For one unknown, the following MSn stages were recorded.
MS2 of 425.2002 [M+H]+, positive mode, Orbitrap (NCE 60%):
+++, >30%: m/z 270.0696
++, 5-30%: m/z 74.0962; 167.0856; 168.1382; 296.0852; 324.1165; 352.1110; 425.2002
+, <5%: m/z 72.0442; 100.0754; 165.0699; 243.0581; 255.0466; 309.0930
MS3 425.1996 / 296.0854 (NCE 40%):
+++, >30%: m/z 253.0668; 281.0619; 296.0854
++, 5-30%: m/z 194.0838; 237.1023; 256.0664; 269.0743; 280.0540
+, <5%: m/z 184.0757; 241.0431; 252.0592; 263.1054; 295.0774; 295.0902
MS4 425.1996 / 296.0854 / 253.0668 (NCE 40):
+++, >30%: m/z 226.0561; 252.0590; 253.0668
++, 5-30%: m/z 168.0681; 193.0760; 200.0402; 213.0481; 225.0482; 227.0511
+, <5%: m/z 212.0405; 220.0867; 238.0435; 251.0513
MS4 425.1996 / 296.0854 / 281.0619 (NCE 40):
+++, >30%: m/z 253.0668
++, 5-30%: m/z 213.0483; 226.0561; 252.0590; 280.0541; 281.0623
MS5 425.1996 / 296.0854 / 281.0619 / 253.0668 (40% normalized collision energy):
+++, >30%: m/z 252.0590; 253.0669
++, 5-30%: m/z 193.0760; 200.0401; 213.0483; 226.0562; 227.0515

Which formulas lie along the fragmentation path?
C23H29N4O2S+, minus C7H15NO gives C16H14N3OS+, minus C2H3O gives C14H11N3S+
C23H29N4O2S+, minus C7H15NO gives C16H14N3OS+, minus CH3 gives C15H11N3OS+, minus CO gives C14H11N3S+
Q: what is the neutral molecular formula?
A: C23H28N4O2S
Q: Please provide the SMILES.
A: CCN(CC)C(=O)C1CCN(c2nc3ccc(-c4cccc(OC)c4)nc3s2)CC1
Q: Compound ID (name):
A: N,N-DIETHYL-1-[5-(3-METHOXYPHENYL)-[1,3]THIAZOLO[5,4-B]PYRIDIN-2-YL]PIPERIDINE-4-CARBOXAMIDE
